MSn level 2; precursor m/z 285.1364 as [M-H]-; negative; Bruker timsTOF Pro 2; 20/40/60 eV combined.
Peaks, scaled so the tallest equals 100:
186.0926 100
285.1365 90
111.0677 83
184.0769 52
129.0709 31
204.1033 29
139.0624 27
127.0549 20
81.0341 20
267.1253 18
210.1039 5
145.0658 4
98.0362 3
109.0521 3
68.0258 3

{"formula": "C15H18N4O2", "smiles": "C(c1nnc[nH]1)N(C)C(=O)C1(O)CCc2ccccc2C1", "name": "2-hydroxy-N-methyl-N-[(4H-1,2,4-triazol-3-yl)methyl]-1,2,3,4-tetrahydronaphthalene-2-carboxamide"}
